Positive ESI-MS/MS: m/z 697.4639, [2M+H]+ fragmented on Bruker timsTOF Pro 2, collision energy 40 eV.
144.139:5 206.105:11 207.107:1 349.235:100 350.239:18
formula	C17H28N6O2
fragments	349.235 C17H29N6O2+, 206.105 C9H12N5O+, 144.139 C8H18NO+
groups	alcohol, secondary amine, urea, piperazine, pyrimidine
smiles	O=C(Nc1cnc(N2CCNCC2)nc1)N1CCCC(CCO)CC1
name	4-(2-hydroxyethyl)-N-[2-(piperazin-1-yl)pyrimidin-5-yl]azepane-1-carboxamide
